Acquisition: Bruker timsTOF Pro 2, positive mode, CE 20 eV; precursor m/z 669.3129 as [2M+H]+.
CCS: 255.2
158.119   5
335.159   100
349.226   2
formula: C17H22N2O5
fragments: 335.159 C17H23N2O5+, 158.119 C8H16NO2+
smiles: O=C(NCc1ccc2c(c1)OCO2)NC1CCOC2(CCOC2)C1
